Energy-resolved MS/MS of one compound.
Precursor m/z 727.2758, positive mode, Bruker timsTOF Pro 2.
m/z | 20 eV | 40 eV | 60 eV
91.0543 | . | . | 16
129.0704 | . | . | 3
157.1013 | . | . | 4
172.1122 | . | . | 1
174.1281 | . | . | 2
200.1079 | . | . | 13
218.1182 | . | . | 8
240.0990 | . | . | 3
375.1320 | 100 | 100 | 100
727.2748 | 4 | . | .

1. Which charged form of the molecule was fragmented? [2M+Na]+
2. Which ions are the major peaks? 375.1320 C20H20N2NaO4+; 200.1079 C13H14NO+; 91.0543 C7H7+
3. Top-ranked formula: C20H20N2O4
4. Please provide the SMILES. O=C(c1cc(-c2ccco2)on1)N1CCCC(CO)(c2ccccc2)C1
